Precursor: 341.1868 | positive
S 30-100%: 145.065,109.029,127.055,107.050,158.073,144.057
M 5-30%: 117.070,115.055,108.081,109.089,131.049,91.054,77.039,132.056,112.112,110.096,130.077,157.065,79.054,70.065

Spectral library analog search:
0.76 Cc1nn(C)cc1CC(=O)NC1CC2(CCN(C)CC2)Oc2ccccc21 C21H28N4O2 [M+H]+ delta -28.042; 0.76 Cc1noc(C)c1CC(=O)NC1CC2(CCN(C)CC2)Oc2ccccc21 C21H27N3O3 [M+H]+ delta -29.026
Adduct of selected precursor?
[M+H]+
Formulas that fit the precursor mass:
C13H30ClN4O2P (+0.1 ppm), C20H24N2O3 (+2.4 ppm), C14H25N6O2P (+5.5 ppm), C13H21FN8O2 (+7.0 ppm), C20H27ClF2 (+7.6 ppm); 41 CHNOPSFCl formulas within 10 ppm
Assigned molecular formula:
C20H24N2O3
What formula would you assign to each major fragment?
158.073 C11H10O+; 145.065 C10H9O+; 144.057 C10H8O+; 127.055 C10H7+; 117.070 C9H9+; 115.055 C9H7+; 109.029 C6H5O2+; 107.050 C7H7O+
Which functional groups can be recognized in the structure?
amide; tertiary amine; benzene ring; piperidine; furan
Can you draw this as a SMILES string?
Cc1ccc(C(=O)NC2CC3(CCN(C)CC3)Oc3ccccc32)o1
Instrument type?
Bruker timsTOF Pro 2
Which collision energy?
60 eV
Collision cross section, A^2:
181.4
